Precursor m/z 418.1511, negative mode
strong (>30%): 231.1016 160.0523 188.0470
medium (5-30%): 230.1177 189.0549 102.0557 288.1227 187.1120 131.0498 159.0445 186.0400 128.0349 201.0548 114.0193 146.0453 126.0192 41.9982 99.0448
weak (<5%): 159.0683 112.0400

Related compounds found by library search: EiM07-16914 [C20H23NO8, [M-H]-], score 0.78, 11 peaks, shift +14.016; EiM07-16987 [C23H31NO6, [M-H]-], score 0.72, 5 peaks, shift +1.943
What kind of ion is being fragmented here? [M-H]-
What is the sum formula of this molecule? C21H25NO8
Top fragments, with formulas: 231.1016 C14H15O3-, 188.0470 C11H8O3-, 160.0523 C10H8O2-
What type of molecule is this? Carboxylic acids and derivatives / Amino acids, peptides, and analogues
Connectivity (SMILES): CCCCc1cc(=O)oc2c(C)c(OCC(=O)NC(CCC(=O)O)C(=O)O)ccc12
Proper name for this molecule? EiM07-16978
Instrument: Orbitrap ID-X, MSn scans merged into one pseudo-MS2
Collision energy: NCE 20/30/40/60 merged
